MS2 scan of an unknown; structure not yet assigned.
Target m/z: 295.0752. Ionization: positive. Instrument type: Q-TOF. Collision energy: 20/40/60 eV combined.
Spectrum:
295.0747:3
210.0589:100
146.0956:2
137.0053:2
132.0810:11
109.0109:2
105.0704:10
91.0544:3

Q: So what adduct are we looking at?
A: [M+H-NH3]+
Q: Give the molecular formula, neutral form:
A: C13H17N3O4S
Q: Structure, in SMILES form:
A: NC(=O)NC(=O)CCN1CCS(=O)(=O)c2ccccc2C1
